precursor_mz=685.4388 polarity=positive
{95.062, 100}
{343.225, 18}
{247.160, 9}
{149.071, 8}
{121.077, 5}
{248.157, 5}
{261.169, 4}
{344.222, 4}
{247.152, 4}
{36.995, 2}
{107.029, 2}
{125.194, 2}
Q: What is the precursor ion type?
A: [2M+H]+
Q: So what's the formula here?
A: C18H26N6O
Q: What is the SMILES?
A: CN(C)c1ccc(C(=O)N2CCCN(Cc3cnn(C)c3)CC2)nc1
Q: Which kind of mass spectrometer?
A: Bruker timsTOF Pro 2
Q: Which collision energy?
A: 60 eV
Q: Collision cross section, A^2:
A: 259.5
